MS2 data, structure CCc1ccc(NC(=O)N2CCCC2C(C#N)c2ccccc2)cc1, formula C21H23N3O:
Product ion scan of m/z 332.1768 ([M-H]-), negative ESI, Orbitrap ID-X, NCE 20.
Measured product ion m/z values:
| m/z | rel. int. |
|---|---|
| 116.0505 | 999 |
| 120.0817 | 591 |
| 185.1086 | 589 |
| 41.9981 | 330 |
| 211.0880 | 105 |
| 120.0454 | 52 |
